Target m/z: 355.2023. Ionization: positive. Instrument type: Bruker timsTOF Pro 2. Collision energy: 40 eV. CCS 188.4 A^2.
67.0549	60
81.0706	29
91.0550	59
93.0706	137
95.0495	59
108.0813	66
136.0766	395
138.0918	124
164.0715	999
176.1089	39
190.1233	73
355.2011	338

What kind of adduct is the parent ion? [M+H]+. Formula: C21H26N2O3. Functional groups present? amide; methoxy; benzene ring; pyridine; piperidine. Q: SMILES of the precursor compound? COc1cccc(C2CCN(C(=O)c3cc(O)nc(C(C)C)c3)CC2)c1.
